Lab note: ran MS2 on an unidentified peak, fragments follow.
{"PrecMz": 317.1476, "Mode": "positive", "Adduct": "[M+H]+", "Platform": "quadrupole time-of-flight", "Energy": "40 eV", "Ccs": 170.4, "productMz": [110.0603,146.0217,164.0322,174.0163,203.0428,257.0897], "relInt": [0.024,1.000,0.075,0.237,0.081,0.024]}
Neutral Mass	316.1399
Formula	C15H19F3N2O2
Rdbe	6
Smiles	c1(C(F)(F)F)ccc(C(=O)N2CCC(OC(C)C)CC2)nc1
